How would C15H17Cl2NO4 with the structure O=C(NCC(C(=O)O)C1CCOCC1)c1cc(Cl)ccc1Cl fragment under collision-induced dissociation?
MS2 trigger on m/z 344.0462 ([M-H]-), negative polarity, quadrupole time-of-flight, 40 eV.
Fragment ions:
质荷比	相对强度	归属
143.0717	100	C7H11O3-
144.9620	6	C6H3Cl2-
145.0407	14
155.0729	6	C8H11O3-
187.9676	45	C7H4Cl2NO-
198.0753	6
344.0480	8	C15H16Cl2NO4-
CCS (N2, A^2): 180.9
